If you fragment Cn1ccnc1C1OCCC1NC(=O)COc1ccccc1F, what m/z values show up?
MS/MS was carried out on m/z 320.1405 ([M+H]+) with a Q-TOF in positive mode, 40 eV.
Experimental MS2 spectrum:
s 30-100%: 151.0872 190.0981
m 5-30%: 96.0691 109.0768 121.0768 123.0562 123.0926 125.0404 138.1033 139.0755 148.0877 149.0851 150.0791 150.1027 162.1033 176.0828
